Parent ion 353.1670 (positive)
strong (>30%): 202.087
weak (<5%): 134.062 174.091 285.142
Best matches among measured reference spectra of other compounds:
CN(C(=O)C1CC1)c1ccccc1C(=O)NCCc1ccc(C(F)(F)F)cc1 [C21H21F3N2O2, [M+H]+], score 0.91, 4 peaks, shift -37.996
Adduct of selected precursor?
[M+H]+
Which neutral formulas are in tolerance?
C9H24F3N6O3P (-0.7 ppm), C21H21FN2O2 (+2.9 ppm), C12H24F4N2O5 (-6.8 ppm); 57 CHNOPSFCl formulas within 10 ppm
What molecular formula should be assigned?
C21H21FN2O2
What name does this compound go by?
N-[2-(4-fluorophenyl)cyclopropyl]-2-(N-methylcyclopropaneamido)benzamide
Any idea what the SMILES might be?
CN(C(=O)C1CC1)c1ccccc1C(=O)NC1CC1c1ccc(F)cc1
Instrument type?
Bruker timsTOF Pro 2
CE:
20 eV
Collision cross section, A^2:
183.3
